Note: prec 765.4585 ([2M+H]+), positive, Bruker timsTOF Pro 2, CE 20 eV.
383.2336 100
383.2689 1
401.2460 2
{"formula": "C23H30N2O3", "precursor_ion": "C46H61N4O6+"}
